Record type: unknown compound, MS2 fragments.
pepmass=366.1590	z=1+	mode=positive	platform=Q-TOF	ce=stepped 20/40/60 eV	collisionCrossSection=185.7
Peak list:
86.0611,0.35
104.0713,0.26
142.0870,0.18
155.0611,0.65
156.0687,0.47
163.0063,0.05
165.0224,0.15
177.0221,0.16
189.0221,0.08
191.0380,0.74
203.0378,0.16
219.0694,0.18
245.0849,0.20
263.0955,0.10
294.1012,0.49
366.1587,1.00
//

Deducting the [M+H]+ adduct from the precursor gives 366.1590 - 1.0073 = 365.1517 Da.
formula_candidates=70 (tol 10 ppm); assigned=C18H24ClN3O3; error=+3.0 ppm; rdbe=8
Can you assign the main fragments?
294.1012 C14H17ClN3O2+, loss of C4H8O
245.0849 C14H14ClN2+, loss of C4H11NO3
219.0694 C12H12ClN2+, loss of C6H13NO3
191.0380 C10H8ClN2+, loss of C8H17NO3
156.0687 C10H8N2+, loss of C8H17ClNO3
155.0611 C10H7N2+, loss of C8H18ClNO3
142.0870 C7H12NO2+, loss of C11H13ClN2O
104.0713 C4H10NO2+, loss of C14H15ClN2O
86.0611 C4H8NO+, loss of C14H17ClN2O2
Pieces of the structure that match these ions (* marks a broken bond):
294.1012 *C(COCC(=O)N(C)C)CN(*)c1ccc(C#N)c(Cl)c1
219.0694 *CN(CC(*)(C)C)c1ccc(C#N)c(Cl)c1
104.0713 *OCC(=O)N(C)C
86.0611 *CC(=O)N(C)C
Match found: C18H24ClN3O3 / CN(C)C(=O)COCC1CN(c2ccc(C#N)c(Cl)c2)CC(C)(C)O1
